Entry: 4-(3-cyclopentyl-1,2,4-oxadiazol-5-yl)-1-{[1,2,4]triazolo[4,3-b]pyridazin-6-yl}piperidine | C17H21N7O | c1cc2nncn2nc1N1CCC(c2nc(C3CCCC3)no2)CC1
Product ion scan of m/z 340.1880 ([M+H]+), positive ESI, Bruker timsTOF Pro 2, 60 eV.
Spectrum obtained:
82.0652   0.48 "C5H8N+"
91.0546   0.67
121.0512   0.92 "C5H5N4+"
133.0514   0.45 "C6H5N4+"
139.0560   0.48
148.0622   1.00 "C6H6N5+"
150.0776   0.62 "C6H8N5+"
Collision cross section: 187.1
